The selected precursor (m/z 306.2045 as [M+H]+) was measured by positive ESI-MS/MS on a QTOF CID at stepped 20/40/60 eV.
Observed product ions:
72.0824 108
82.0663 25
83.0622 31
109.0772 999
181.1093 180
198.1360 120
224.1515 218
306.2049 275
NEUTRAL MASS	305.1964
FORMULA	C14H23N7O
GROUPS	tertiary amine, urea, pyrazole
SMILES	CC(NC(=O)Nc1cnn(CCN(C)C)c1)c1cnn(C)c1
